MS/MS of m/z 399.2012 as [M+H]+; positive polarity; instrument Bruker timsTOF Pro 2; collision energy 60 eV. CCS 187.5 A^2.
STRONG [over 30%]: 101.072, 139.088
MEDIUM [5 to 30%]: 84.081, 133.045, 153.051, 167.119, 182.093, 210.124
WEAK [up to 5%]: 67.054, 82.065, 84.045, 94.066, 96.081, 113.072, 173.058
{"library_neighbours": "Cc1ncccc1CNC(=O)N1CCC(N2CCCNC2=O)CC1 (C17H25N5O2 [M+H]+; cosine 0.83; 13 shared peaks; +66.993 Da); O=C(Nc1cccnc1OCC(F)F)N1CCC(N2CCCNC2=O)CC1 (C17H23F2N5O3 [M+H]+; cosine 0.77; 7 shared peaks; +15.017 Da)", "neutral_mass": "398.1930", "candidate_formulas": "C14H28F6N4S (+0.1 ppm), C19H25F3N4O2 (+2.4 ppm), C17H22N10O2 (+3.0 ppm), C17H36ClN2O2PS (+3.9 ppm); 91 CHNOPSFCl formulas within 10 ppm", "formula": "C19H25F3N4O2", "fragments": "210.124 C10H16N3O2+; 182.093 C8H12N3O2+; 153.051 C9H7F2+; 101.072 C4H9N2O+; 96.081 C6H10N+; 94.066 C6H8N+; 84.081 C5H10N+; 84.045 C4H6NO+", "diagnostic_ions": "84.081 = tetrahydropyridinium (piperidine type)", "groups": "urea, benzene ring, piperidine, trifluoromethyl", "smiles": "O=C(NCc1ccccc1CC(F)(F)F)N1CCC(N2CCCNC2=O)CC1", "name": "4-(2-oxo-1,3-diazinan-1-yl)-N-{[2-(2,2,2-trifluoroethyl)phenyl]methyl}piperidine-1-carboxamide"}
